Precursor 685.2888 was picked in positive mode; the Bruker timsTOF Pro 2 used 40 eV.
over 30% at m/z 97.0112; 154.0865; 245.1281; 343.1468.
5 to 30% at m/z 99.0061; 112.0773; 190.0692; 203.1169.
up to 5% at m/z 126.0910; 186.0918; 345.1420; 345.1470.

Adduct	[2M+H]+
Formula	C19H22N2O2S
Fragments	154.0865 C8H12NO2+; 112.0773 C6H10NO+; 97.0112 C5H5S+
Groups	amide, benzene ring, piperidine, thiophene
Smiles	CC(=O)N1CCC(C(=O)N(Cc2ccsc2)c2ccccc2)CC1
